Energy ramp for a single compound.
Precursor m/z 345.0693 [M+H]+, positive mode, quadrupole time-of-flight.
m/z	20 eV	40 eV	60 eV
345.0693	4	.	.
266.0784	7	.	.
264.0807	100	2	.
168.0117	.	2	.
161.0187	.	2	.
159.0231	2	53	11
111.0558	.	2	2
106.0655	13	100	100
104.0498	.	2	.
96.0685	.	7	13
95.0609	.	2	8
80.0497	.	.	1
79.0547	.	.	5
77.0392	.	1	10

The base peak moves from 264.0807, C12H14N3O2S+, at the lowest energy to 106.0655, C7H8N+, at the highest.
fragments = 264.0807 C12H14N3O2S+; 159.0231 C5H7N2O2S+; 106.0655 C7H8N+; 96.0685 C5H8N2+
formula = C12H16N4O4S2
smiles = Cc1n[nH]c(C)c1S(=O)(=O)Nc1ccc(CS(N)(=O)=O)cc1
